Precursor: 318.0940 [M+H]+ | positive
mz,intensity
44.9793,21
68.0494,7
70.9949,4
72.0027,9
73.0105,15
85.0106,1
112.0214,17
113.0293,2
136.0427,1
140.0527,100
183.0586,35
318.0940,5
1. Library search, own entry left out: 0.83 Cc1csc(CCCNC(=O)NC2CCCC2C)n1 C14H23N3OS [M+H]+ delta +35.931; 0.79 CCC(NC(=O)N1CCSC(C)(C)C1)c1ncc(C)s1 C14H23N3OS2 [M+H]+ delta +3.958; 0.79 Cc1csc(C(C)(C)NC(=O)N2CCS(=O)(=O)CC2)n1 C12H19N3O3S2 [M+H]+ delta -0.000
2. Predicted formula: C12H19N3O3S2
3. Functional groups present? sulfone, urea, thiazole
4. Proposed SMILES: C1CS(=O)(=O)CCN1C(=O)NC(CC)c1nc(C)cs1
5. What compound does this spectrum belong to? N-[1-(4-methyl-1,3-thiazol-2-yl)propyl]-1,1-dioxo-1lambda6-thiomorpholine-4-carboxamide
6. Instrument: Orbitrap ID-X, MSn scans merged into one pseudo-MS2
7. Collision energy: stepped or merged NCE 20/30/40/60
